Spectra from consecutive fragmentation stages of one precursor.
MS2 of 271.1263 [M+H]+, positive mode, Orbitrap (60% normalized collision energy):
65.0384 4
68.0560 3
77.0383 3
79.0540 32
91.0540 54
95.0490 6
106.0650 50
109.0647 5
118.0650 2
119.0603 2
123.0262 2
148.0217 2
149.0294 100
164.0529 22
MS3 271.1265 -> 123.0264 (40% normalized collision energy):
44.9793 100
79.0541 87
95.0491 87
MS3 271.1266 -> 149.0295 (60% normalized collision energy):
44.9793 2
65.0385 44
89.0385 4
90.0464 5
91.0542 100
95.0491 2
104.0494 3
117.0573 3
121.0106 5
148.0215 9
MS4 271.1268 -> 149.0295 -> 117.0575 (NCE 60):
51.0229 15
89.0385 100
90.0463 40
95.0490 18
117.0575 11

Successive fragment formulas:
C16H19N2S+ -(C8H12N)-> C8H7NS+ -(S)-> C8H7N+
Give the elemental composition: C16H18N2S
Tentative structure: N(C(=Nc1ccc(C)cc1)SC)c1ccc(C)cc1
